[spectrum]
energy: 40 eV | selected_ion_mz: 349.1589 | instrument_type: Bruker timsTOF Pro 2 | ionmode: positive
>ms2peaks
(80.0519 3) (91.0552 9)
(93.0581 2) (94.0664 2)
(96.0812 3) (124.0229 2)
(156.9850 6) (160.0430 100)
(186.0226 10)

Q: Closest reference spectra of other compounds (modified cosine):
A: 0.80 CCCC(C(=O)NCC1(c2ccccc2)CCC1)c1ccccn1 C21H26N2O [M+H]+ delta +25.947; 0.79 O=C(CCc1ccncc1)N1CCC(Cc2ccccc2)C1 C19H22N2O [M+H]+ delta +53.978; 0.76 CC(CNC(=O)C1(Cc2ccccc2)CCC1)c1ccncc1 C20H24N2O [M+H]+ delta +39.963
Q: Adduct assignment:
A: [M+H-CH3OH]+
Q: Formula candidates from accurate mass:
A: C19H28N2O4S (+2.3 ppm), C14H26ClF5N4 (+3.2 ppm), C14H28F4N2O3S (+5.7 ppm); 78 CHNOPSFCl formulas within 10 ppm
Q: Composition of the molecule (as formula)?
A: C19H28N2O4S
Q: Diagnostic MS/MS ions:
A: 91.0552 = benzyl/tropylium
Q: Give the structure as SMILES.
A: C(CC(CC)NC(=O)N1CC2C(OC)CS(=O)(=O)C2C1)c1ccccc1
